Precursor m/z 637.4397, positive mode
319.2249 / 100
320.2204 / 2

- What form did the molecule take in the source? [2M+H]+
- Determine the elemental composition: C16H26N6O
- Instrument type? Bruker timsTOF Pro 2
- Energy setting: 20 eV
- Collision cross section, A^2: 256.1
